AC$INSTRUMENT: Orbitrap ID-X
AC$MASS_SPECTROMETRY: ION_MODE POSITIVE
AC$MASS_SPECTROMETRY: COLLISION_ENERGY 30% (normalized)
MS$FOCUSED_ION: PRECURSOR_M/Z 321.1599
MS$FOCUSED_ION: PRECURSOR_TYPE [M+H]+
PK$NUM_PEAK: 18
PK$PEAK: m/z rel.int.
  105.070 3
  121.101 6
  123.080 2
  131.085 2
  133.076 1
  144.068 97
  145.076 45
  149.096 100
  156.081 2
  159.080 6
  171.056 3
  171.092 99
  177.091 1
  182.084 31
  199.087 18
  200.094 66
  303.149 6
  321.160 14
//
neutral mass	320.1525
precursor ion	C20H21N2O2+
fragments	200.094 C12H12N2O+, 199.087 C12H11N2O+, 182.084 C12H10N2+, 171.092 C11H11N2+, 159.080 C11H11O+, 149.096 C10H13O+, 145.076 C9H9N2+, 144.068 C9H8N2+
formula	C20H20N2O2
rdbe	12
groups	amide, benzene ring, pyridine
smiles	Cc1ccc(OC(C)C(=O)Nc2cccc3cccnc23)c(C)c1
